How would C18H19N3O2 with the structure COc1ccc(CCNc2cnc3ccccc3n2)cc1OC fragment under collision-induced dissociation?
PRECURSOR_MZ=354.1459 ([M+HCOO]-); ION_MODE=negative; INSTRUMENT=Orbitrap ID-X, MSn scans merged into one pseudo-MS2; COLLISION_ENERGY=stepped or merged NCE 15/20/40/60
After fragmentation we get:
mass = [44.9978, 121.0295, 136.0530, 144.0567, 157.0645, 308.1401]
rel = [100, 40, 35, 15, 7, 85]
ann = ["", "C7H5O2-", "C8H8O2-", "C8H6N3-", "C9H7N3-", "C18H18N3O2-"]
